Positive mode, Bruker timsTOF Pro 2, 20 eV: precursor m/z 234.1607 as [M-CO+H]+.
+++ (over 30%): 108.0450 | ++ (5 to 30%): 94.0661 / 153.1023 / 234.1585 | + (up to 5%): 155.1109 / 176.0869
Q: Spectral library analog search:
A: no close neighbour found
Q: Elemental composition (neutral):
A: C14H19N3O2
Q: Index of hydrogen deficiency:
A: 7
Q: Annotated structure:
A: c1ccc(C(=O)N2CC(=O)NC3CCCCC32)n1C
